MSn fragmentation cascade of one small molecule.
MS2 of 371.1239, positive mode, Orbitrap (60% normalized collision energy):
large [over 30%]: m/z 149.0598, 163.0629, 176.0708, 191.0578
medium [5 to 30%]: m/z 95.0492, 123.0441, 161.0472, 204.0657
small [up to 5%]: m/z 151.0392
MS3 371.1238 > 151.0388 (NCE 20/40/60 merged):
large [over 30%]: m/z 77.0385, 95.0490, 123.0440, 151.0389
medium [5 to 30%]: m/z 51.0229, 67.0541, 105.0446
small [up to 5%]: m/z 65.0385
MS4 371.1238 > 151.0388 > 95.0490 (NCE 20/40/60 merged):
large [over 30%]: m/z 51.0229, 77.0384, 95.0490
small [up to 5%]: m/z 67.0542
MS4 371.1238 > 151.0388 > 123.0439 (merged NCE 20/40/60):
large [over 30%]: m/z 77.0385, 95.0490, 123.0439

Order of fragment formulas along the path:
C19H19N2O6+ -(C11H12N2O3)-> C8H7O3+ -(C2O2)-> C6H7O+
C19H19N2O6+ -(C11H12N2O3)-> C8H7O3+ -(CO)-> C7H7O2+
{"adduct": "[M+H]+", "formula": "C19H18N2O6", "smiles": "COc1ccc(OC)c2[nH]c(C(=O)NC(C(=O)O)c3ccc(O)cc3)cc12"}
